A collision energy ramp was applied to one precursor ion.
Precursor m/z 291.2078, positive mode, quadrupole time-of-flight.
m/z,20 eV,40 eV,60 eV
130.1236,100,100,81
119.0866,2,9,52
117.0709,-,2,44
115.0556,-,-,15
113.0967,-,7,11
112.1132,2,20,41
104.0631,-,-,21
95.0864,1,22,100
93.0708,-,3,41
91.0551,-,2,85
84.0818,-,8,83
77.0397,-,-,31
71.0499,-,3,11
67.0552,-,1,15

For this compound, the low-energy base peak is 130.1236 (C7H16NO+) and the high-energy base peak is 95.0864 (C7H11+).
Q: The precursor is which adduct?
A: [M+H]+
Q: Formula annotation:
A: C17H26N2O2
Q: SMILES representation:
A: Cc1ccc(CCNC(=O)N2CCCCC2CCO)cc1
Q: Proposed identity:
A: 2-(2-hydroxyethyl)-N-[2-(4-methylphenyl)ethyl]piperidine-1-carboxamide
